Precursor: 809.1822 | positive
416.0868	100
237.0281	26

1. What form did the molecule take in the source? [2M+Na]+
2. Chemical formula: C20H15N3O6
3. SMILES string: n1onc(NC(=O)c2cc3ccccc3oc2=O)c1-c1ccc(OC)c(OC)c1
4. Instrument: Bruker timsTOF Pro 2
5. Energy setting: 40 eV
6. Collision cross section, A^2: 282.8
